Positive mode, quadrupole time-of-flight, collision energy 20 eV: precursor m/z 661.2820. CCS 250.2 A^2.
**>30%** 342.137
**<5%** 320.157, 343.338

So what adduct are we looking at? [2M+Na]+
Mass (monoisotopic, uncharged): 319.1467
Predicted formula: C15H21N5OS
Formula, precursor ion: C30H42N10NaO2S2+
